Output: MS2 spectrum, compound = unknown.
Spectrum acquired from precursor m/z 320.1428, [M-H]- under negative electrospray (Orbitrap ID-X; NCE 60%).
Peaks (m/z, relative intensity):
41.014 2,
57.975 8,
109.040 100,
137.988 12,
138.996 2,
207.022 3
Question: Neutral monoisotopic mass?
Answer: 321.1511
Question: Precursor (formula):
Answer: C16H22N3O2S-
Question: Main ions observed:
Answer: 207.022 C9H7N2O2S-; 137.988 C5H2N2OS-
Question: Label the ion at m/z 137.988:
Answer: C5H2N2OS-
Question: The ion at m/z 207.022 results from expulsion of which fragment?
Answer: C7H15N
Question: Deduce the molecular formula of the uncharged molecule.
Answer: C16H23N3O2S
Question: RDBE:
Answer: 7
Question: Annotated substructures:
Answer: amide, piperidine, thiazole
Question: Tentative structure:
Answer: CCC1CCCCN1C(=O)Cc1csc(NC(=O)C2CC2)n1
